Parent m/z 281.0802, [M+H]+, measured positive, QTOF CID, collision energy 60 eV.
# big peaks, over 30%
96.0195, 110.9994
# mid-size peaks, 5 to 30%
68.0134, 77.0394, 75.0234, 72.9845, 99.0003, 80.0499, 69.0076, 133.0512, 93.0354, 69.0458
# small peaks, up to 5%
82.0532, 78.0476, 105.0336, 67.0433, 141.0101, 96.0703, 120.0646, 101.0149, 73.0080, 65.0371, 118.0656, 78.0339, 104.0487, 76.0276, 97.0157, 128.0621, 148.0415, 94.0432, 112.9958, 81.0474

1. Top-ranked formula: C12H13ClN4O2
2. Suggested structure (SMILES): c1(Cl)ccc(OC(C)CNC(=O)c2c[nH]nn2)cc1
